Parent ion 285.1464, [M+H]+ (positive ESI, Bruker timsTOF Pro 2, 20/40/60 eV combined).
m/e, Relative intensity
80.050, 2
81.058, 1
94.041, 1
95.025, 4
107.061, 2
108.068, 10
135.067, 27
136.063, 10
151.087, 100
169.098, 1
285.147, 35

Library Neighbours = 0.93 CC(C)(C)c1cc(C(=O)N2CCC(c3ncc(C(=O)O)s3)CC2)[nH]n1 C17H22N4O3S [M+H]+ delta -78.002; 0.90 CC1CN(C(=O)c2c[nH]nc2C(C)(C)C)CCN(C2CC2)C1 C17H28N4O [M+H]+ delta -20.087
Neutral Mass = 284.1386
Formula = C14H16N6O
Precursor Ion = C14H17N6O+
Fragments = 151.087 C8H11N2O+; 135.067 C6H7N4+; 108.068 C6H8N2+
Groups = amide, pyrazole, pyrimidine
Name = 3-tert-butyl-N-{pyrazolo[1,5-a]pyrimidin-7-yl}-1H-pyrazole-5-carboxamide
Smiles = CC(C)(C)c1cc(C(=O)Nc2ccnc3ccnn23)[nH]n1
